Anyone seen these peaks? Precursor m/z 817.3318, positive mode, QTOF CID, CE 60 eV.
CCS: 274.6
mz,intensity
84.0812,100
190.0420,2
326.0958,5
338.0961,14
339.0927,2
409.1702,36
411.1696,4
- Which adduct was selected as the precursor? [2M+H]+
- Mass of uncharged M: 408.1620
- Composition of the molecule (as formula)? C22H24N4O2S
- Molecular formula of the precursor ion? C44H49N8O4S2+
- Fragment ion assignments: 326.0958 C17H16N3O2S+, 84.0812 C5H10N+
- Compound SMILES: c1ccc(-n2c(CN3CCCC3)nnc2SCC2COc3ccccc3O2)cc1
- Compound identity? 3-{[(2,3-dihydro-1,4-benzodioxin-2-yl)methyl]sulfanyl}-4-phenyl-5-[(pyrrolidin-1-yl)methyl]-4H-1,2,4-triazole
